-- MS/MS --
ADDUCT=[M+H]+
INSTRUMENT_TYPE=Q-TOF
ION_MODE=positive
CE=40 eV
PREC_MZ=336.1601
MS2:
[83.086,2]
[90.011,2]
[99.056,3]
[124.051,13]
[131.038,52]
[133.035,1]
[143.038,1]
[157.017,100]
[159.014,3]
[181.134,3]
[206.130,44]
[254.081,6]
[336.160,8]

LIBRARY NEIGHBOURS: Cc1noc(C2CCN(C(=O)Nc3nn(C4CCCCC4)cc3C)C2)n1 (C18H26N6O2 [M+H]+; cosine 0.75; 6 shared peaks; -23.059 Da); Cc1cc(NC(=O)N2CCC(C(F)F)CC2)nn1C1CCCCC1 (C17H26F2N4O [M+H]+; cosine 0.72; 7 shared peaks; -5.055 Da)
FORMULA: C16H22ClN5O
PRECURSOR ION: C16H23ClN5O+
FRAGMENTS: 206.130 C11H16N3O+; 157.017 C6H6ClN2O+; 131.038 C5H8ClN2+
SMILES: Cc1c(Cl)c(C(=O)Nc2cc(C3CCCCC3)nn2C)nn1C
